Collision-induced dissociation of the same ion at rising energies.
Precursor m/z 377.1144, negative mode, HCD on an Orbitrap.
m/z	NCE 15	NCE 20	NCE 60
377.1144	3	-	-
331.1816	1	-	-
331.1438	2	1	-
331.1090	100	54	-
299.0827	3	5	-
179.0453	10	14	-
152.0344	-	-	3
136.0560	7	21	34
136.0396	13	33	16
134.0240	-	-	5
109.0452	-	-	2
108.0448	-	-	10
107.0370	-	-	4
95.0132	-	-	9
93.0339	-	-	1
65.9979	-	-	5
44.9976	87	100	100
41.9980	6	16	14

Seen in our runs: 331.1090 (C17H16FN2O4-) tops the low-energy scan, 44.9976 (CHO2-) tops the high-energy scan.
Q: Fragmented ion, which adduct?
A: [M+HCOO]-
Q: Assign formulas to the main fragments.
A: 331.1090 C17H16FN2O4-, 136.0560 C8H7FN-, 108.0448 C6H6NO-, 44.9976 CHO2-, 41.9980 CNO-
Q: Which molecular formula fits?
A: C17H17FN2O4
Q: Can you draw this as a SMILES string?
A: COC(CNC(=O)Nc1ccc2c(c1)OCO2)c1cccc(F)c1
